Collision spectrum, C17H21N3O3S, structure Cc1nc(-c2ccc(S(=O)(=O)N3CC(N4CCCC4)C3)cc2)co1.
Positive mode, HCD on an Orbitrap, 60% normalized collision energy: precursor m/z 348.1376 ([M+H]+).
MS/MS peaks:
tall:
84.0804 110.0961 158.0598
medium:
56.0492 97.0883 98.0961 146.0597 174.0549 186.0660
short:
89.0383 117.0332 176.0705
